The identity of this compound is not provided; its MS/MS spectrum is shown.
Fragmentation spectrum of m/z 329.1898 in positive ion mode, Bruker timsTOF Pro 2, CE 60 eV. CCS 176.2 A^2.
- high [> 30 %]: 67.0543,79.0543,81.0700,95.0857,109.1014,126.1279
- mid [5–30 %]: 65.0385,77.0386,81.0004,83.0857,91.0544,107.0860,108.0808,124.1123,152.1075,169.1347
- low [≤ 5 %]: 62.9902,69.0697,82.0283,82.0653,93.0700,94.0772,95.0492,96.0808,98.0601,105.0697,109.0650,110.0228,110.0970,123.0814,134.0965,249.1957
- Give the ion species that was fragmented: [M+H]+
- What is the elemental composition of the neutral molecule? C16H28N2O3S
- Library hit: N-(3-methanesulfonylcyclohexyl)-octahydro-1H-isoindole-2-carboxamide
- SMILES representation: CS(=O)(=O)C1CCCC(NC(=O)N2CC3CCCCC3C2)C1
